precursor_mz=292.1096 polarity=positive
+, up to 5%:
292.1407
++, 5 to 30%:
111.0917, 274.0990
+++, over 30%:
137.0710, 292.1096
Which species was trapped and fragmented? [M+H]+. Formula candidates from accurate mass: C16H18ClNO2 (-1.0 ppm), C14H14FN3O3 (+1.4 ppm), C8H20Cl2FN5O (-2.0 ppm), C11H15F2N3O4 (-2.5 ppm), C11H21ClF3NS (-4.2 ppm); 19 CHNOPSFCl formulas within 5 ppm. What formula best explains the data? C14H14FN3O3. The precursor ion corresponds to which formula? C14H15FN3O3+. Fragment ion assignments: 274.0990 C14H13FN3O2+, 137.0710 C7H9N2O+, 111.0917 C6H11N2+. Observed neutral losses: H2O (water) to 274.0990. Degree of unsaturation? 9. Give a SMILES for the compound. Cc1nn(C)c(C)c1C(=O)Nc1ccc(F)c(C(=O)O)c1. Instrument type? Orbitrap ID-X. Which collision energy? NCE 20.
